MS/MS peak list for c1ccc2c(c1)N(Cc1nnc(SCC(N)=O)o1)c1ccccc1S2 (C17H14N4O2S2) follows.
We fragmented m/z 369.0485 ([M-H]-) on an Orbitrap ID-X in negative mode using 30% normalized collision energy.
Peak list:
mz 88.993 relInt 19,
mz 112.981 relInt 29 assignment C3HN2OS-,
mz 114.996 relInt 16 assignment C3H3N2OS-,
mz 128.999 relInt 100,
mz 130.007 relInt 84 assignment C3H4N3OS-,
mz 171.009 relInt 17 assignment C5H5N3O2S-
